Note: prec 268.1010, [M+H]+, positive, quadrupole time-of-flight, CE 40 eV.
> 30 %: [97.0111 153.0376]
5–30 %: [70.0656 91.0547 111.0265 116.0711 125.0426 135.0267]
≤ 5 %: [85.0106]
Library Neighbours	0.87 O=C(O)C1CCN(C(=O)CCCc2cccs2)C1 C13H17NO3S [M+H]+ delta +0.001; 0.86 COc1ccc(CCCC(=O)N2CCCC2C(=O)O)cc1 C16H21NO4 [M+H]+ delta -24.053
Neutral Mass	267.0929
Candidate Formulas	C13H17NO3S (+3.0 ppm), C9H17NO8 (-6.3 ppm), C10H15F2NO5 (+7.1 ppm); 17 CHNOPSFCl formulas within 10 ppm
Formula	C13H17NO3S
Diagnostic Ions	70.0656 = pyrrolinium (proline/pyrrolidine immonium)
Groups	carboxylic acid; amide; pyrrolidine; thiophene
Smiles	s1cccc1CCCC(=O)N1CCCC1C(=O)O
